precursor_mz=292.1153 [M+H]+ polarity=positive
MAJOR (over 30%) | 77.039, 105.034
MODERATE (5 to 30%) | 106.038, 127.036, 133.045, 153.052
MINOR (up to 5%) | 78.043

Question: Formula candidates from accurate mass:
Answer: C19H17NS (-0.5 ppm), C7H17F3N5O2P (+2.8 ppm), C16H15F2NO2 (+3.2 ppm); 30 CHNOPSFCl formulas within 10 ppm
Question: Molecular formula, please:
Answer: C16H15F2NO2
Question: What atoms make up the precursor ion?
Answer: C16H16F2NO2+
Question: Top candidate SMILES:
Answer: O=C(NCC(O)Cc1ccc(F)cc1F)c1ccccc1
Question: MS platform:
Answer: Bruker timsTOF Pro 2
Question: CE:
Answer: 40 eV
Question: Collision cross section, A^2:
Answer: 164.8
